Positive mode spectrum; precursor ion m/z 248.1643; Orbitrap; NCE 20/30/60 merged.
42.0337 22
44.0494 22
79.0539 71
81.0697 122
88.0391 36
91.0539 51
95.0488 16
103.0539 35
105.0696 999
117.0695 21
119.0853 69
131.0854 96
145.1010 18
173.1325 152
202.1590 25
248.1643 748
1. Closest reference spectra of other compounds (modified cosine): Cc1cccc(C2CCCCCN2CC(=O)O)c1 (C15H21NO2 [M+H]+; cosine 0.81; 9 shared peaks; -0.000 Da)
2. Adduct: [M+H]+
3. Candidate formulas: C15H21NO2 (-0.8 ppm), C10H22ClN5 (+2.6 ppm), C8H21N7S (-3.6 ppm)
4. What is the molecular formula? C15H21NO2
5. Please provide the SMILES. Cc1ccc(C2C(C)CCCN2CC(=O)O)cc1
